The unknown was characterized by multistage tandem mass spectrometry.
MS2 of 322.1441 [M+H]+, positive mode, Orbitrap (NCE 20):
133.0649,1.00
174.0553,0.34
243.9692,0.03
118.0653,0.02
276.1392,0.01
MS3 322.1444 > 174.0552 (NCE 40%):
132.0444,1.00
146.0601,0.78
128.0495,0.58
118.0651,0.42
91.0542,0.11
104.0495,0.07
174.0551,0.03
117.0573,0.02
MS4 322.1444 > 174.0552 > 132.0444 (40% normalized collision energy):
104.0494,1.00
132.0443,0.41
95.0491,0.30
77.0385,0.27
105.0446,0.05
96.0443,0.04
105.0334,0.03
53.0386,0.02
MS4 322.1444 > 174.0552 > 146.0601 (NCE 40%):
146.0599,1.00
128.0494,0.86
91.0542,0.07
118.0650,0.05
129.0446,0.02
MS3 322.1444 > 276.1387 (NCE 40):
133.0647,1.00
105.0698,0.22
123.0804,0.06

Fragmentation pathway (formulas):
C20H20NO3+ -(C10H12O)-> C10H8NO2+ -(C2H2O)-> C8H6NO+
C20H20NO3+ -(C10H12O)-> C10H8NO2+ -(CO)-> C9H8NO+
C20H20NO3+ -(CH2O2)-> C19H18NO+
So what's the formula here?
C20H19NO3
So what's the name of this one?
Auxinole
Molecular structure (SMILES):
Cc1ccc(C(=O)CC(C(=O)O)c2c[nH]c3ccccc23)c(C)c1
